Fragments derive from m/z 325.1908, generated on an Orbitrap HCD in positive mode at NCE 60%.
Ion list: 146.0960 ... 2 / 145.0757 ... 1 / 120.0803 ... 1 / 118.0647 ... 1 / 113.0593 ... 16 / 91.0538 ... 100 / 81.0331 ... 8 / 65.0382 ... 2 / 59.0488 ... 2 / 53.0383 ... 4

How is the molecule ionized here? [M+H]+
Q: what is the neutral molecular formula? C20H24N2O2
Structure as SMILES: c1ccc(NC2(C(=O)OC)CCN(Cc3ccccc3)CC2)cc1
